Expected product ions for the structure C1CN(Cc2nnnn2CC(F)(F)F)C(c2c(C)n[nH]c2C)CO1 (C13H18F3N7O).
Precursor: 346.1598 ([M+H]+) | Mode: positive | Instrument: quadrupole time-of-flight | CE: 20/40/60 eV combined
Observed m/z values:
109.077 ... 1000 C6H9N2+
194.129 ... 340 C10H16N3O+
346.160 ... 132 C13H19F3N7O+
123.092 ... 70 C7H11N2+
245.101 ... 60
68.050 ... 42 C4H6N+
120.056 ... 41
126.053 ... 40
139.087 ... 39 C7H11N2O+
137.032 ... 35
146.072 ... 33 C8H8N3+
